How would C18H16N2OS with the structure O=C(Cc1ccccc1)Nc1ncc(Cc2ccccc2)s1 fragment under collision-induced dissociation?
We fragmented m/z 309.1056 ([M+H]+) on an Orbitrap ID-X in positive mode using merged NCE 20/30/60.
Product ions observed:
strong (>30%): 91.054 191.064 309.105
medium (5-30%): 137.042
weak (<5%): 109.010
